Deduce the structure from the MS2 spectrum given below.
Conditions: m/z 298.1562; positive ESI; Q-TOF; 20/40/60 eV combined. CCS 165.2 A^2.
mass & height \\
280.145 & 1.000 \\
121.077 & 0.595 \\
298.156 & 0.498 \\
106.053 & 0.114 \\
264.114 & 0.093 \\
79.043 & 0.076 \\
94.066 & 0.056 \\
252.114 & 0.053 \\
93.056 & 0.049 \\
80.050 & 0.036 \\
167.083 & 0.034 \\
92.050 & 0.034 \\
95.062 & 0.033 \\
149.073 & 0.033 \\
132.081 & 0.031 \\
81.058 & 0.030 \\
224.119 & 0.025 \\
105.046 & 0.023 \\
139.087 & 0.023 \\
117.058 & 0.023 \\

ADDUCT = [M+H]+
NEUTRAL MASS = 297.1477
PRECURSOR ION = C17H20N3O2+
FRAGMENTS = 280.145 C17H18N3O+; 121.077 C7H9N2+; 106.053 C6H6N2+
NEUTRAL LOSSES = H2O (water) to 280.145
FORMULA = C17H19N3O2
RDBE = 10
GROUPS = amide, phenol, aniline nitrogen, benzene ring, pyridine
SMILES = CN(C)c1ccnc(C(=O)N2CCCc3cccc(O)c32)c1
